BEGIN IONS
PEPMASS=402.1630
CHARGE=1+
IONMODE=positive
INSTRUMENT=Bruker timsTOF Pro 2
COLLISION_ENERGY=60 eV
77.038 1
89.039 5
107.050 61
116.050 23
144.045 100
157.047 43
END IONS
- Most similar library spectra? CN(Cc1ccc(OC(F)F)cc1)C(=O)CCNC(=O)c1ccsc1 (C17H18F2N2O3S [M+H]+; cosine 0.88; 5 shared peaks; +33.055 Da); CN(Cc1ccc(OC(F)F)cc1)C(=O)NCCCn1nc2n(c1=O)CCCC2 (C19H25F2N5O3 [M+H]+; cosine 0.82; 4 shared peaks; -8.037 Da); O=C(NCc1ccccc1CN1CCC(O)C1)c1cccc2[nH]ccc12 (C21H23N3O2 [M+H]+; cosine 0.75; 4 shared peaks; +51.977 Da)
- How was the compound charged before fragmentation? [M+H]+
- What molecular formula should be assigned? C21H21F2N3O3
- Give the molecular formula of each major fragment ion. 157.047 C8H7F2O+, 116.050 C8H6N+, 107.050 C7H7O+, 89.039 C7H5+
- Any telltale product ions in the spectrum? 107.050 = hydroxybenzyl
- Name: N-{[4-(difluoromethoxy)phenyl]methyl}-3-[(1H-indol-3-yl)formamido]-N-methylpropanamide
- Identify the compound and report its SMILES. CN(Cc1ccc(OC(F)F)cc1)C(=O)CCNC(=O)c1c[nH]c2ccccc12
